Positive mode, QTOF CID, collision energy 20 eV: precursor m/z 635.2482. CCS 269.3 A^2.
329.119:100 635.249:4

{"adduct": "[2M+Na]+", "formula": "C15H16F2N4O", "fragments": "329.119 C15H16F2N4NaO+"}
